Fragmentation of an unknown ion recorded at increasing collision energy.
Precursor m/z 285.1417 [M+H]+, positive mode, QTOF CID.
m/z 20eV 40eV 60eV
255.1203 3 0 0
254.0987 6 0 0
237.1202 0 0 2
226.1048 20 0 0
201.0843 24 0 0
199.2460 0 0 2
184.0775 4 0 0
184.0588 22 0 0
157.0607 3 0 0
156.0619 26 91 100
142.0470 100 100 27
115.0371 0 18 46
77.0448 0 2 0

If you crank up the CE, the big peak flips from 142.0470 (C7H6F2N+) to 156.0619 (C8H8F2N+).
1. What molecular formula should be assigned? C14H18F2N2O2
2. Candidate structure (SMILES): CCCCC(=O)NC(C(=O)NC)c1ccc(F)c(F)c1
3. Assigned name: N-[(3,4-difluorophenyl)(methylcarbamoyl)methyl]pentanamide
